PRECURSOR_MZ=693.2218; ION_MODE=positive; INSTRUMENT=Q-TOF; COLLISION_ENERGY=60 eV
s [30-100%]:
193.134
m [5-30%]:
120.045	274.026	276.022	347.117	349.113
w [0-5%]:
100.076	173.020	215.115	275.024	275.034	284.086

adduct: [2M+H]+
neutral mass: 346.1084
formula: C18H19ClN2O3
fragments: 274.026 C14H9ClNO3+, 193.134 C11H17N2O+, 120.045 C7H6NO+
smiles: CCN(CC)C(=O)c1cccc(NC(=O)c2cc(Cl)ccc2O)c1
